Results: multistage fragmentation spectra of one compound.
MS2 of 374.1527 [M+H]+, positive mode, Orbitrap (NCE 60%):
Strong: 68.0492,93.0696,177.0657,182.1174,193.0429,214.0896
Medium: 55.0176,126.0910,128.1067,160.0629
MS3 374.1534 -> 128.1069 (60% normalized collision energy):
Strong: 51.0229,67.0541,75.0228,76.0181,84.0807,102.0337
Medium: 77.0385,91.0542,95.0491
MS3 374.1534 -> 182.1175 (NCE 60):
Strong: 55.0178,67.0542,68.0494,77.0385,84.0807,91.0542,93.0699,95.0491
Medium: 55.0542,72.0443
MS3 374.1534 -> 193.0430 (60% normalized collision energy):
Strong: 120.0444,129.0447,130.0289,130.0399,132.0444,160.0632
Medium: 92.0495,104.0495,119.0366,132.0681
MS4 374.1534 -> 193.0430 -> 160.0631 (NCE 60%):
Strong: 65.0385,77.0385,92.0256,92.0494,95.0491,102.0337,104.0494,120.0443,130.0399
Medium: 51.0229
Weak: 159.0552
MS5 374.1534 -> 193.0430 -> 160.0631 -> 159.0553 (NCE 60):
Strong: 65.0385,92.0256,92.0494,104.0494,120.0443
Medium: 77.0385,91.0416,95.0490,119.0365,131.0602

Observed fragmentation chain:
C19H24N3O3S+ -(C12H10N2O2S)-> C7H14NO+
C19H24N3O3S+ -(C9H8N2OS)-> C10H16NO2+
C19H24N3O3S+ -(C10H15NO2)-> C9H9N2OS+ -(HS)-> C9H8N2O+ -(H)-> C9H7N2O+
FORMULA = C19H23N3O3S
SMILES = O=C(CCSCc1nc(=O)c2ccccc2[nH]1)N1C2CCC1CC(O)C2
